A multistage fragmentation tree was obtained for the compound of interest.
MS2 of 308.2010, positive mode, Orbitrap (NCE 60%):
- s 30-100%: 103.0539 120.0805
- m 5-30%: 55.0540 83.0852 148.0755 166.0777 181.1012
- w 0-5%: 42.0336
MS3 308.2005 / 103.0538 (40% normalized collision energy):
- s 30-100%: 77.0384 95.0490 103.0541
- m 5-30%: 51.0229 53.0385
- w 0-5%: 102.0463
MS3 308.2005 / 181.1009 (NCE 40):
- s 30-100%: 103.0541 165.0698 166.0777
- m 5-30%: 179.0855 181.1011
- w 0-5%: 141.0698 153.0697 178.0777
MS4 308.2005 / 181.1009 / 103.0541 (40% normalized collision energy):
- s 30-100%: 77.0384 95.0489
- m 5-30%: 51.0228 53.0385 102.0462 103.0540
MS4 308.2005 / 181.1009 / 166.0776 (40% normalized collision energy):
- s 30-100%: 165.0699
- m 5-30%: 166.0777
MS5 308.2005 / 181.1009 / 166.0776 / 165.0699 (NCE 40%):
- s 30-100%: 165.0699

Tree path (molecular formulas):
C21H26NO+, minus C13H19NO gives C8H7+
C21H26NO+, minus C7H13NO gives C14H13+, minus C6H6 gives C8H7+
C21H26NO+, minus C7H13NO gives C14H13+, minus CH3 gives C13H10+, minus H gives C13H9+
ADDUCT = [M+H]+
FORMULA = C21H25NO
SMILES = CC(C(=O)NC1CCCCC1)(c1ccccc1)c1ccccc1
NAME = N-cyclohexyl-2,2-diphenylpropanamide
